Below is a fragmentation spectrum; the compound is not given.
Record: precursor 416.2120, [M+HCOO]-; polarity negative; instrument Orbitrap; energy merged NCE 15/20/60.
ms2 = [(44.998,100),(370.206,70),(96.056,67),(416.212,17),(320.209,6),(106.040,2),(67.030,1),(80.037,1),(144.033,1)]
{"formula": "C17H27F2N5O2", "smiles": "O=C(NCc1nccn1C(F)F)NCC1(N2CCOCC2)CCCCC1", "name": "3-{[1-(difluoromethyl)-1H-imidazol-2-yl]methyl}-1-{[1-(morpholin-4-yl)cyclohexyl]methyl}urea"}
